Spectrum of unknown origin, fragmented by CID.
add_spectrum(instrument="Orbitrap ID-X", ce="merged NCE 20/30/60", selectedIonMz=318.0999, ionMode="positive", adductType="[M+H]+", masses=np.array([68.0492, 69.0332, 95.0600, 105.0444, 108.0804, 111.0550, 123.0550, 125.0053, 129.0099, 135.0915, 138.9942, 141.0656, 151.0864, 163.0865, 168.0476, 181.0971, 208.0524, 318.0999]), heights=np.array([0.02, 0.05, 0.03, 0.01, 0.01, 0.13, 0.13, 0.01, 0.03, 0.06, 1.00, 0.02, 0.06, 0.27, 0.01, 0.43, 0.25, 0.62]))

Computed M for [M+H]+: 318.0999 - 1.0073 = 317.0926
At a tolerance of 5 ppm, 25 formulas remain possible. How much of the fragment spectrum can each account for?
C15H16N3O3P -1.0 ppm, 89%
C16H16ClN3O2 -1.5 ppm, 99%
C9H15F4N5OS -2.3 ppm, 71%
C9H13ClFN9O +3.3 ppm, 71%
C12H17FN3O4P -4.6 ppm, 99%
Coverage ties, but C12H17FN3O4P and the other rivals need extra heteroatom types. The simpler C16H16ClN3O2 is right (-1.5 ppm; RDBE 10).
Working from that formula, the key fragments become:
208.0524 C11H11ClNO+, loss of C5H6N2O
163.0865 C9H11N2O+, loss of C7H6ClNO
151.0864 C8H11N2O+, loss of C8H6ClNO
138.9942 C7H4ClO+, loss of C9H13N3O
135.0915 C8H11N2+, loss of C8H6ClNO2
123.0550 C6H7N2O+, loss of C10H10ClNO
111.0550 C5H7N2O+, loss of C11H10ClNO
95.0600 C5H7N2+, loss of C11H10ClNO2
69.0332 C4H5O+, loss of C12H12ClN3O
Parts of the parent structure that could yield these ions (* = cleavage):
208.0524 *CC1CN(C(=O)c2ccccc2Cl)C1
163.0865 *CC(C*)Cn1nc(C)ccc1=O
138.9942 *C(=O)c1ccccc1Cl
123.0550 *Cn1nc(C)ccc1=O
Result: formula C16H16ClN3O2, SMILES C1C(Cn2nc(C)ccc2=O)CN1C(=O)c1ccccc1Cl
